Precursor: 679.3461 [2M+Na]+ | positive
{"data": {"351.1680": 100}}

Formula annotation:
C19H24N2O3
Main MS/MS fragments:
351.1680 C19H24N2NaO3+
Unsaturation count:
9
MS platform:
Bruker timsTOF Pro 2
Energy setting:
stepped 20/40/60 eV
CCS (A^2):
270.2
